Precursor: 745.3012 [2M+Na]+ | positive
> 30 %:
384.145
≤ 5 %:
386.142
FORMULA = C19H24ClN3O2
INSTRUMENT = Bruker timsTOF Pro 2
COLLISION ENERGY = 20 eV
CCS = 272.8
